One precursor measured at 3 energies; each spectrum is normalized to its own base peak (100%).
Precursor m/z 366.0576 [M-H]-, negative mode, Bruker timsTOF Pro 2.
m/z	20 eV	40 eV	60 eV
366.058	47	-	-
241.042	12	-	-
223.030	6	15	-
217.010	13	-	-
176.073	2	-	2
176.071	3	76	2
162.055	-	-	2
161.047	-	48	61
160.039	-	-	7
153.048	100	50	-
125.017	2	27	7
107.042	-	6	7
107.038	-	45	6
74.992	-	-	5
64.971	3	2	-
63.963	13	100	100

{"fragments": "217.010 C9H10ClO2S-, 176.071 C10H10NO2-, 161.047 C9H7NO2-, 125.017 C7H6Cl-, 107.038 C6H5NO-, 63.963 O2S-", "formula": "C17H18ClNO4S", "smiles": "c1cccc(NC(=O)C(C)S(=O)(=O)Cc2cccc(Cl)c2)c1OC"}
